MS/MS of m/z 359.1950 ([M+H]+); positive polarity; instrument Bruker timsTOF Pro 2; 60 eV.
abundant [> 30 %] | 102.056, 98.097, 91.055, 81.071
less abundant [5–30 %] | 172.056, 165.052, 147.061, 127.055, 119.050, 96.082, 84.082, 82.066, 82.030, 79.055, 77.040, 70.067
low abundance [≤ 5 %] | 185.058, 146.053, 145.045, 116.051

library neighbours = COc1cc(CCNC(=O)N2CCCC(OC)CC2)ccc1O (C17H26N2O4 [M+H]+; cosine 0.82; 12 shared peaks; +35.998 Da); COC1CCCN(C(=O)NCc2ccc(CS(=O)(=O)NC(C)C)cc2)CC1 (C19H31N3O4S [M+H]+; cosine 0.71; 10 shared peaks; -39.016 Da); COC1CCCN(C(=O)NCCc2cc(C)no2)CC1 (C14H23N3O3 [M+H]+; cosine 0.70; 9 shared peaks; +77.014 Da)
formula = C18H25F3N2O2
precursor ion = C18H26F3N2O2+
smiles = COC1CCCN(C(=O)NCC(Cc2ccccc2)C(F)(F)F)CC1
